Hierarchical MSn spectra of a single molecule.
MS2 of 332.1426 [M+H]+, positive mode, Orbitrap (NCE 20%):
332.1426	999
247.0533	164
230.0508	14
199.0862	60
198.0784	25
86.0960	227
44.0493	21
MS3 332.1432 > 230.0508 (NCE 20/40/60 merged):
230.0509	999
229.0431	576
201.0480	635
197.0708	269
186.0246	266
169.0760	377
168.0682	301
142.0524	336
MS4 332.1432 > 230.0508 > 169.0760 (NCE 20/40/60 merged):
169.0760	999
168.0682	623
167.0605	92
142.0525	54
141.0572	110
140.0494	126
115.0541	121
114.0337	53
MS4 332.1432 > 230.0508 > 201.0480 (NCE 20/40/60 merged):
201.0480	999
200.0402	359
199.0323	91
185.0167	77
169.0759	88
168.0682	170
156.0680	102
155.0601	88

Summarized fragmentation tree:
C17H22N3O2S+ -(C5H12NO)-> C12H10N2OS+ -(CHOS)-> C11H9N2+
C17H22N3O2S+ -(C5H12NO)-> C12H10N2OS+ -(CHO)-> C11H9N2S+
What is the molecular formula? C17H21N3O2S. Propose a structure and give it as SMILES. c1cnc2c(c1)S(=O)(=O)N(CCCC)CN2c1ccc(C)cc1. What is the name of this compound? 2-BUTYL-4-(4-METHYLPHENYL)-3,4-DIHYDRO-2H-PYRIDO[2,3-E][1,2,4]THIADIAZINE 1,1-DIOXIDE.
